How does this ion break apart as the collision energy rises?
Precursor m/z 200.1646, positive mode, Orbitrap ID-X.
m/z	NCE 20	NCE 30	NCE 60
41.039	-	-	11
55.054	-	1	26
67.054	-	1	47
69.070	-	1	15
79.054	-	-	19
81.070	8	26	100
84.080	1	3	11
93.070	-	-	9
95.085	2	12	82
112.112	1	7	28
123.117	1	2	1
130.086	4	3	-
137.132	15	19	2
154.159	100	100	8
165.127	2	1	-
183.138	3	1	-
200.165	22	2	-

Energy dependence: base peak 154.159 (C10H20N+) at low CE -> 81.070 (C6H9+) at high CE.
- Which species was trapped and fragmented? [M+H]+
- Identify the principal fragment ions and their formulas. 154.159 C10H20N+, 137.132 C10H17+, 112.112 C7H14N+, 95.085 C7H11+, 84.080 C5H10N+, 81.070 C6H9+, 79.054 C6H7+, 69.070 C5H9+
- Best-fit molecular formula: C11H21NO2
- Canonical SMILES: CC1CCC(C(C)C)C(N)(C(=O)O)C1
